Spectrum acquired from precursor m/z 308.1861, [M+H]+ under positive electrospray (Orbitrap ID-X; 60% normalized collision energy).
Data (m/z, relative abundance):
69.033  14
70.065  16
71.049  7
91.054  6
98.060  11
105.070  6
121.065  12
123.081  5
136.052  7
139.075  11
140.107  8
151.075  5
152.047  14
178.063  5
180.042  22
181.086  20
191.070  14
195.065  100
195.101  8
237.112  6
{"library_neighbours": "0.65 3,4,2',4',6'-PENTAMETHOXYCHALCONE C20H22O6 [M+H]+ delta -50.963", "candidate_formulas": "C10H25N7O2S (-0.7 ppm), C17H25NO4 (+1.5 ppm), C15H27F2NOS (+2.2 ppm), C11H26N5O3P (+4.9 ppm); 8 CHNOPSFCl formulas within 5 ppm", "formula": "C17H25NO4", "precursor_ion": "C17H26NO4+", "fragments": "195.065 C10H11O4+; 191.070 C11H11O3+; 181.086 C10H13O3+; 180.042 C9H8O4+; 152.047 C8H8O3+; 121.065 C8H9O+; 70.065 C4H8N+; 69.033 C4H5O+", "diagnostic_ions": "70.065 = pyrrolinium (proline/pyrrolidine immonium)", "smiles": "COc1cc(OC)c(C(=O)CCCN2CCCC2)c(OC)c1", "name": "Buflomedil"}
